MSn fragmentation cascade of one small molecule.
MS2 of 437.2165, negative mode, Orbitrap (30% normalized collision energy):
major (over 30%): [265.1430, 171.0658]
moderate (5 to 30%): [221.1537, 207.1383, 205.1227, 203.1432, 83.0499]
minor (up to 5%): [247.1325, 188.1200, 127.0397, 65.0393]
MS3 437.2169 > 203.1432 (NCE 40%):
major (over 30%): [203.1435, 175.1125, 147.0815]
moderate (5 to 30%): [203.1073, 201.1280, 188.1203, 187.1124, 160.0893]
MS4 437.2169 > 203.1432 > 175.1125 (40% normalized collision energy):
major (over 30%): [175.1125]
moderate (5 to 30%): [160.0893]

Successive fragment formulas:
C23H33O8- -(C9H14O7)-> C14H19O- -(C2H4)-> C12H15O-
Ion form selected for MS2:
[M-H]-
Which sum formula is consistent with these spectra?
C23H34O8
Connectivity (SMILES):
CC(O)C(O)C=CC=CC(=O)OC1C=C(C(=O)O)C(O)(CO)C2(C)CCCC(C)(C)C12
